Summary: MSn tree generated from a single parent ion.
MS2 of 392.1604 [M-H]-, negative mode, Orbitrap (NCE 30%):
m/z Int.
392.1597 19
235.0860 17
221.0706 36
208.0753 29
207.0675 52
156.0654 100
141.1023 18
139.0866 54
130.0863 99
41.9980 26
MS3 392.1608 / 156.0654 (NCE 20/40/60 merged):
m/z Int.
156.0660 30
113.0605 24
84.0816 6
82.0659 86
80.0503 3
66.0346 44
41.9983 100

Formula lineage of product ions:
C22H22N3O4-, minus C15H12N2O gives C7H10NO3-
Formula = C22H23N3O4
Smiles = CC(C)CC(NC(=O)Cn1nc(-c2cccc3ccccc23)ccc1=O)C(=O)O
